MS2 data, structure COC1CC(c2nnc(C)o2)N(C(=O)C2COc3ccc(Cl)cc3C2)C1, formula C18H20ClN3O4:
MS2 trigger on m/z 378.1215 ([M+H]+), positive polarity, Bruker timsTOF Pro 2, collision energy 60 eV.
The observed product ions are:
strong (>30%): 68.050 [C4H6N+] 100.076 [C5H10NO+] 103.054 [C8H7+] 139.031 [C8H8Cl+]
medium (5-30%): 85.040 [C3H5N2O+] 131.049 [C9H7O+] 132.057
CCS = 182.6
